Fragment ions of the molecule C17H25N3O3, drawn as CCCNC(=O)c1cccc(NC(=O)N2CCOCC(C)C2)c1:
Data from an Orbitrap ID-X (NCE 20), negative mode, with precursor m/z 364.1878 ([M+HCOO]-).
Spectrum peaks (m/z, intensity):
318.1820:100[C17H24N3O3-] 203.0821:17[C11H11N2O2-] 44.9978:6
